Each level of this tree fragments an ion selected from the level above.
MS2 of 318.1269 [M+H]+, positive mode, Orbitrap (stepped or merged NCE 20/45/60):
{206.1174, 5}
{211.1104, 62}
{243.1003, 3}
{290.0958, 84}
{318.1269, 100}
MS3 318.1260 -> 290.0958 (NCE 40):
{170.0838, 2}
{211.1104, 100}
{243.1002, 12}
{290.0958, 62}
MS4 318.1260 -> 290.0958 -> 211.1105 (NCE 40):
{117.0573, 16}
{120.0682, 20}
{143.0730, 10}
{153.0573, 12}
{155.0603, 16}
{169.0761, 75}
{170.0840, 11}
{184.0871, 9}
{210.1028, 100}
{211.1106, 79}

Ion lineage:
C16H20N3O2S+ -(C2H4)-> C14H16N3O2S+ -(CH3O2S)-> C13H13N3+
- Molecular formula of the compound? C16H19N3O2S
- Molecular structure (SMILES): Cc1nc(Nc2ccc(S(C)(=O)=O)cc2)cc(C2CCC2)n1
